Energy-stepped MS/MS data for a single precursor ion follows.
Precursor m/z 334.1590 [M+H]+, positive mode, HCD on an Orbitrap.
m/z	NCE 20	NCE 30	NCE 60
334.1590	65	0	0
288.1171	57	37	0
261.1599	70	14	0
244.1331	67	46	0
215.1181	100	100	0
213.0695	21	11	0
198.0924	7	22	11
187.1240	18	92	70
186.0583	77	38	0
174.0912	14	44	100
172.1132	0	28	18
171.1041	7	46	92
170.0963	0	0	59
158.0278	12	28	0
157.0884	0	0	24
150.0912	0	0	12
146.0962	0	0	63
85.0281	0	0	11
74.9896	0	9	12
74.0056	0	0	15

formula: C17H23N3O2S
smiles: CSC1=NC(c2ccc(N(C)C)cc2)C(C(=O)OCC)=C(C)N1
name: ethyl 4-[4-(dimethylamino)phenyl]-6-methyl-2-(methylsulfanyl)-1,4-dihydropyrimidine-5-carboxylate
